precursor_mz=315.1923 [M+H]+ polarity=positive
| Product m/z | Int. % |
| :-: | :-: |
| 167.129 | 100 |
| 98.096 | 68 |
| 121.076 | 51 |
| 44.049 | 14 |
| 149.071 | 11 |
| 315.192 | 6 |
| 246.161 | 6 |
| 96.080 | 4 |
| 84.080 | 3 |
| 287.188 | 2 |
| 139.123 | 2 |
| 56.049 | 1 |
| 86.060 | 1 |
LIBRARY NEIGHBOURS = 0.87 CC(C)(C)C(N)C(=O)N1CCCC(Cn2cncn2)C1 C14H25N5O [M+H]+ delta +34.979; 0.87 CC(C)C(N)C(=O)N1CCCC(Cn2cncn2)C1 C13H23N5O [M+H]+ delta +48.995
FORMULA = C16H22N6O
FRAGMENTS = 167.129 C8H15N4+; 149.071 C8H9N2O+; 121.076 C7H9N2+; 98.096 C6H12N+; 44.049 C2H6N+
DIAGNOSTIC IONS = 84.080 = tetrahydropyridinium (piperidine type)
RDBE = 9
SMILES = O=C(C1CCc2cn[nH]c2C1)N1CCCC(Cn2ccnn2)C1
INSTRUMENT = Orbitrap ID-X
COLLISION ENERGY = NCE 30
